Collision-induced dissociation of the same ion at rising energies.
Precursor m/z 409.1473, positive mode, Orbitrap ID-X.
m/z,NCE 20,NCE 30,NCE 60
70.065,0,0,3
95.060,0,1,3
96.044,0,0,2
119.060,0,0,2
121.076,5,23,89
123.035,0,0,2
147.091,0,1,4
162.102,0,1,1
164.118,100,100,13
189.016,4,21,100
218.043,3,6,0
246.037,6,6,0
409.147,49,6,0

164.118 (C9H14N3+) dominates at low energy and 189.016 (C8H4F3O2+) at high energy.
Question: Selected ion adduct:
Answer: [M+H]+
Question: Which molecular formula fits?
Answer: C19H19F3N4O3
Question: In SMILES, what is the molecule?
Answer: O=C(NCC(=O)N1CCN(c2ccccn2)CC1)c1ccc(OC(F)(F)F)cc1
Question: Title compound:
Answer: N-{2-OXO-2-[4-(PYRIDIN-2-YL)PIPERAZIN-1-YL]ETHYL}-4-(TRIFLUOROMETHOXY)BENZAMIDE
